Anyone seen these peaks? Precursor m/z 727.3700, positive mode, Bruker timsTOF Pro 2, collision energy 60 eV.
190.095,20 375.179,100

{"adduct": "[2M+Na]+", "formula": "C20H24N4O2", "precursor_ion": "C40H48N8NaO4+", "fragments": "375.179 C20H24N4NaO2+; 190.095 C8H13N3NaO+", "groups": "urea; benzene ring; morpholine; pyrazole", "smiles": "O=C(NC1C2CCc3ccccc3C21)N1CCOC(Cn2cccn2)C1", "name": "N-{1H,1aH,2H,3H,7bH-cyclopropa[a]naphthalen-1-yl}-2-[(1H-pyrazol-1-yl)methyl]morpholine-4-carboxamide"}
